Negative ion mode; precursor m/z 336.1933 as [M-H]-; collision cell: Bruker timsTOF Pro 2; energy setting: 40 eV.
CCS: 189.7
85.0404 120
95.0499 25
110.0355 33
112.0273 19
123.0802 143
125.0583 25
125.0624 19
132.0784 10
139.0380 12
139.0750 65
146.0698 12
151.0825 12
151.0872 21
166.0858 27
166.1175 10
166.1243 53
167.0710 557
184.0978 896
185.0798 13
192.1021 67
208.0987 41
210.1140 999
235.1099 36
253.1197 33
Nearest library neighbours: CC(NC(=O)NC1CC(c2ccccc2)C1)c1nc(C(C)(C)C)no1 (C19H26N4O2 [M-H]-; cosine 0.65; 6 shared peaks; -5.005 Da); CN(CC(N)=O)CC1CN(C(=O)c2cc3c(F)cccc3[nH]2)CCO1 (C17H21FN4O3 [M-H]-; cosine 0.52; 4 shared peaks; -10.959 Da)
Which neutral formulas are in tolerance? C17H27N3O4 (+1.2 ppm), C20H26F3N (-3.4 ppm), C12H25F2N7O2 (-9.5 ppm); 25 CHNOPSFCl formulas within 10 ppm
Molecular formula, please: C17H27N3O4
Note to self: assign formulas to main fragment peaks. 210.1140 C11H16NO3-, 192.1021 C11H14NO2-, 184.0978 C9H14NO3-, 167.0710 C9H11O3-, 166.1243 C10H16NO-, 139.0750 C8H11O2-, 123.0802 C8H11O-, 110.0355 C4H4N3O-
2D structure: CC(C)(C)c1noc(C(C)NC(=O)CC2CCC(C(=O)O)CC2)n1
